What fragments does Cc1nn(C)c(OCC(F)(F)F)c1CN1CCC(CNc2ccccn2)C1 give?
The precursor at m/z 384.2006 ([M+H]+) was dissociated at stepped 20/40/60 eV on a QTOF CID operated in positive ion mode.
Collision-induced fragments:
> 30 % | 207.0748 [C8H10F3N2O+]
5–30 % | 384.2010 [C18H25F3N5O+], 124.0636, 123.0558 [C6H7N2O+]
≤ 5 % | 95.0606 [C5H7N2+]
Ion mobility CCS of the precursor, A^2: 181.6
